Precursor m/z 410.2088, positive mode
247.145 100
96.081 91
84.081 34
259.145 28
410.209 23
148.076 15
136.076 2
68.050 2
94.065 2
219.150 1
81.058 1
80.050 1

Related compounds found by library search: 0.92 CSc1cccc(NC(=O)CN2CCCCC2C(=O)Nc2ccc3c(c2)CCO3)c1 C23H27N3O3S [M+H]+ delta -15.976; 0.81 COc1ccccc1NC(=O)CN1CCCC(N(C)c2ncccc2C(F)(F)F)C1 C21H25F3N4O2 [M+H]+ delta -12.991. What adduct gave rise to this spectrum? [M+H]+. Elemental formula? C23H27N3O4. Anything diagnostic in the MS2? 84.081 = tetrahydropyridinium (piperidine type). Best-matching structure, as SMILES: COc1ccccc1NC(=O)CN1CCCCC1C(=O)Nc1ccc2c(c1)CCO2. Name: N-(2,3-dihydro-1-benzofuran-5-yl)-1-{[(2-methoxyphenyl)carbamoyl]methyl}piperidine-2-carboxamide. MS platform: Bruker timsTOF Pro 2. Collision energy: stepped 20/40/60 eV. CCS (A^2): 204.5.
